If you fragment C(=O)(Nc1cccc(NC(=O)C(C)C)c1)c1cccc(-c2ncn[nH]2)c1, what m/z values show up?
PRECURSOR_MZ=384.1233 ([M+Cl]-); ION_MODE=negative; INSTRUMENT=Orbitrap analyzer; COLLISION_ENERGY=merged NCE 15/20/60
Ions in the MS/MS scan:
Mz: [116.0508,133.0409,144.0570,203.0831,278.1057,348.1461,384.1226]
rel_int: [2,20,28,21,18,100,7]
